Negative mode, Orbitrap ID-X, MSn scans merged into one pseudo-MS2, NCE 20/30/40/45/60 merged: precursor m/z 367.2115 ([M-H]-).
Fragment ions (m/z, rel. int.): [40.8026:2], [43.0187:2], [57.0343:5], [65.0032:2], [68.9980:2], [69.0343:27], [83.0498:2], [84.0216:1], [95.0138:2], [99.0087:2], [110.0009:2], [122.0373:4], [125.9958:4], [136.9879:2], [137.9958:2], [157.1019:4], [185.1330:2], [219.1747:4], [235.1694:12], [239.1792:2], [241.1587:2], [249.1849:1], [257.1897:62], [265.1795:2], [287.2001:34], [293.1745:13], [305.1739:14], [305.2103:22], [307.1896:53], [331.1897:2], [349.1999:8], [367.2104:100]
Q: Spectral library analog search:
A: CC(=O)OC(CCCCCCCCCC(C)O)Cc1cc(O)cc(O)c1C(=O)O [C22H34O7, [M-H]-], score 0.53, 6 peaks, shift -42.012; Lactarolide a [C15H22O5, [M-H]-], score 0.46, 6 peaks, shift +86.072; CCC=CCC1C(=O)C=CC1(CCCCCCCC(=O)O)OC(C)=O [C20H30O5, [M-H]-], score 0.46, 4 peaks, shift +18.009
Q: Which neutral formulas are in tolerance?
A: C19H27F3N4 (0.0 ppm), C14H33N4O5P (-0.2 ppm), C14H33FN6S2 (-1.2 ppm), C20H32O6 (-3.0 ppm), C18H31F3O4 (+3.6 ppm); 20 CHNOPSFCl formulas within 5 ppm
Q: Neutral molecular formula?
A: C20H32O6
Q: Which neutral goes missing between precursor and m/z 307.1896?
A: C2H4O2
Q: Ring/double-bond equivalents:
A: 5
Q: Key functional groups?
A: carboxylic acid, alcohol
Q: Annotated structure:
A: C=C1CCC2C(C)(CO)C(O)CCC2(C)C1CC=C(C(=O)O)C(O)CO
